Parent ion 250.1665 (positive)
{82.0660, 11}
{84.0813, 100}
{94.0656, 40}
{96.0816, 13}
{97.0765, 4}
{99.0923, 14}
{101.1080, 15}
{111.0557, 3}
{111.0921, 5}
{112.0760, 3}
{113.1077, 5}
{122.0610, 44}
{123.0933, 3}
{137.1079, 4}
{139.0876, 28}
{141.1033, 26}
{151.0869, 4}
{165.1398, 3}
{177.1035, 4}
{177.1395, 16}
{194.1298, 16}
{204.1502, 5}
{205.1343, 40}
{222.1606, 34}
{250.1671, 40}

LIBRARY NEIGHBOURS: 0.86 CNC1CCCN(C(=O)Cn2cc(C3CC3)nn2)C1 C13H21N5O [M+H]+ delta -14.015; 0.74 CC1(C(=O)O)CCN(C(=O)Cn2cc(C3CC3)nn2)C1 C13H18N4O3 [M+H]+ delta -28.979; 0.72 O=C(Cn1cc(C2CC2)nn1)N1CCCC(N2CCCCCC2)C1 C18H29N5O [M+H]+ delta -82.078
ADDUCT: [M+H]+
NEUTRAL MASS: 249.1590
FORMULA: C12H19N5O
FRAGMENTS: 122.0610 C7H8NO+; 94.0656 C6H8N+; 84.0813 C5H10N+
GROUPS: amide, primary amine, piperidine
SMILES: O=C(Cn1cc(C2CC2)nn1)N1CCCC(N)C1
NAME: 1-(3-aminopiperidin-1-yl)-2-(4-cyclopropyl-1H-1,2,3-triazol-1-yl)ethan-1-one
INSTRUMENT: Bruker timsTOF Pro 2
COLLISION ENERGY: 20 eV
CCS: 160.5
